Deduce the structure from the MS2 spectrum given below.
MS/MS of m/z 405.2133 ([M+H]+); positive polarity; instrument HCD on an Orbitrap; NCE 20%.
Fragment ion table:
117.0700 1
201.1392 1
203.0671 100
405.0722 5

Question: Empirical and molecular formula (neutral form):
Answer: C26H26F2N2
Question: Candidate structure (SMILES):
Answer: Fc1ccc(C(c2ccc(F)cc2)N2CCN(CC=Cc3ccccc3)CC2)cc1
Question: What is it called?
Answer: flunarizine
